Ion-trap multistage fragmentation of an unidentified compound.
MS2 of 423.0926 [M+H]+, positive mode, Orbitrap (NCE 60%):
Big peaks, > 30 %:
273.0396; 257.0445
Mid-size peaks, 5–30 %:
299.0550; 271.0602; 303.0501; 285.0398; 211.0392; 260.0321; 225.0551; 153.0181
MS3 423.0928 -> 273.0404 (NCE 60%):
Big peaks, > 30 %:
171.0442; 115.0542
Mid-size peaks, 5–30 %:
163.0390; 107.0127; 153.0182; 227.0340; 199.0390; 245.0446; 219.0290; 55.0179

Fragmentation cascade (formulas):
C19H19O11+ -(C5H10O5)-> C14H9O6+
Q: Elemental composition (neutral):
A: C19H18O11
Q: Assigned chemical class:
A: 1-benzopyrans
Q: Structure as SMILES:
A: O=c1c2cc(O)c(O)cc2oc2cc(O)c(C3OC(CO)C(O)C(O)C3O)c(O)c12
Q: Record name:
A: Mangiferin
Q: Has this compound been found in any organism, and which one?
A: Mangifera indica, Salacia reticulata, Hypericum sampsonii, Hypericum perforatum and others
